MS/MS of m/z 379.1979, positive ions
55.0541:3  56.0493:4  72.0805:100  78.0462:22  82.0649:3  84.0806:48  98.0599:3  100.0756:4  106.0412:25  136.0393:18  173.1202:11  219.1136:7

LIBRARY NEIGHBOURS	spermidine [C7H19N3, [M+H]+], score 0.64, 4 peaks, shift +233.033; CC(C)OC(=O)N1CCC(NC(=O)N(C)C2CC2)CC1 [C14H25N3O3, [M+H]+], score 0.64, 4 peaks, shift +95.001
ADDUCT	[M+H]+
FORMULA	C18H26N4O5
FRAGMENTS	219.1136 C12H15N2O2+; 136.0393 C7H6NO2+; 106.0412 C7H6O+; 100.0756 C5H10NO+; 84.0806 C5H10N+; 78.0462 C6H6+; 72.0805 C4H10N+; 56.0493 C3H6N+
RDBE	8
GROUPS	amide, primary amine, nitro, carbamate, benzene ring, pyrrolidine
SMILES	NC(CCCCNC(=O)OCc1ccc([N+](=O)[O-])cc1)C(=O)N1CCCC1
INSTRUMENT	Orbitrap ID-X
COLLISION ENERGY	60% (normalized)
